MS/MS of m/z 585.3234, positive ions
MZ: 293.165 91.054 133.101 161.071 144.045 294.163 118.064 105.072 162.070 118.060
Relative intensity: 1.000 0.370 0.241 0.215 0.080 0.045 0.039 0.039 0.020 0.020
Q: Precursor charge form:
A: [2M+H]+
Q: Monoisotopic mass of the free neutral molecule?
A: 292.1576
Q: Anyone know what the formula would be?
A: C19H20N2O
Q: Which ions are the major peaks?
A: 293.165 C19H21N2O+; 161.071 C9H9N2O+; 144.045 C9H6NO+; 133.101 C10H13+; 118.064 C8H8N+; 91.054 C7H7+
Q: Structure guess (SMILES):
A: CC(C)C(NC(=O)c1c[nH]c2ccccc12)c1ccccc1
Q: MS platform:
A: Bruker timsTOF Pro 2
Q: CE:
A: stepped 20/40/60 eV
Q: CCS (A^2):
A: 237.4
